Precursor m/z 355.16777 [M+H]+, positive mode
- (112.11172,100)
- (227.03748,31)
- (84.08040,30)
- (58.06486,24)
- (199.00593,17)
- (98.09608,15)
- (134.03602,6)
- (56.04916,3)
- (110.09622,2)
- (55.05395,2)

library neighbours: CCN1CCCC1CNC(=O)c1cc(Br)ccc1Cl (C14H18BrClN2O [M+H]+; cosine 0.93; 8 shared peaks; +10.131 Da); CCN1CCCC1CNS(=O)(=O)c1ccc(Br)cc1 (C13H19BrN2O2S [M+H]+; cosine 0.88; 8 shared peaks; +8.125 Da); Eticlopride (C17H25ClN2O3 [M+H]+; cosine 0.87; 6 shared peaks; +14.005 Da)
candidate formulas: C17H26N2O4S (-2.4 ppm), C13H19F5N6 (+3.8 ppm), C17H23FN2O5 (+3.9 ppm), C14H28Cl2N4O2 (+4.4 ppm); 32 CHNOPSFCl formulas within 5 ppm
formula: C17H26N2O4S
fragments: 227.03748 C10H11O4S+, 199.00593 C8H7O4S+, 112.11172 C7H14N+, 84.08040 C5H10N+, 58.06486 C3H8N+
groups: amide; sulfone; methoxy; tertiary amine; benzene ring; pyrrolidine
smiles: c1c(S(=O)(=O)CC)ccc(OC)c1C(=O)NCC1CCCN1CC
name: Sultopride
instrument: Orbitrap ID-X
collision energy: NCE 60
